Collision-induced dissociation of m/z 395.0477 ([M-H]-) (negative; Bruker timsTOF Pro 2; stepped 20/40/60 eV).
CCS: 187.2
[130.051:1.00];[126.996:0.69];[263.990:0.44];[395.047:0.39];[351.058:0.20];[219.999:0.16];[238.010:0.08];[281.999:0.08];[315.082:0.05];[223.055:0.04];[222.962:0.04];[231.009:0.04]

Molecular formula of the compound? C17H17ClN2O5S. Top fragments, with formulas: 351.058 C16H16ClN2O3S-; 315.082 C16H15N2O3S-; 263.990 C12H7ClNO2S-; 238.010 C11H9ClNOS-; 223.055 C10H11N2O2S-; 219.999 C11H7ClNS-; 130.051 C5H8NO3-; 126.996 C6H4ClO-. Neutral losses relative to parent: CO2 (carbon dioxide) to 351.058. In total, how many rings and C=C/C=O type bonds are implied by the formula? 10. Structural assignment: O=C(O)C1COCCN1C(=O)Cc1csc(COc2ccc(Cl)cc2)n1.
